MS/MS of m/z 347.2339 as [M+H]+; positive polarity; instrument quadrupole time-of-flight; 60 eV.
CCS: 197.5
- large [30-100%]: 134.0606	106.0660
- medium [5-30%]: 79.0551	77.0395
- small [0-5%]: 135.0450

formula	C20H30N2O3
fragments	134.0606 C8H8NO+; 106.0660 C7H8N+; 79.0551 C6H7+; 77.0395 C6H5+
diagnostic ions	77.0395 = phenyl
groups	amide; alcohol; benzene ring
smiles	C(NC(=O)c1ccc(NC(=O)CC(C)C)c(C)c1)C(CO)C1CCC1
